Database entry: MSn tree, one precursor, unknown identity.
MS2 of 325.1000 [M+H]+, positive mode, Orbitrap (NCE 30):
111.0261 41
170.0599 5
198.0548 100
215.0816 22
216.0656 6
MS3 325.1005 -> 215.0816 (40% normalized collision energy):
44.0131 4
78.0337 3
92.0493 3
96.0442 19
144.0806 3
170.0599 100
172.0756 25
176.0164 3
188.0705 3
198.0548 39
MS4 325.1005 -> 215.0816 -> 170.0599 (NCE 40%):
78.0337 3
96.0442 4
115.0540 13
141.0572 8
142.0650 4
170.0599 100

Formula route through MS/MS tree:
C18H17N2O2S+ -(C6H6S)-> C12H11N2O2+ -(CH3NO)-> C11H8NO+
Q: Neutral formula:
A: C18H16N2O2S
Q: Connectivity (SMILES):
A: c1ccc(CCNC(=O)c2cccc(Oc3ccccn3)c2)s1
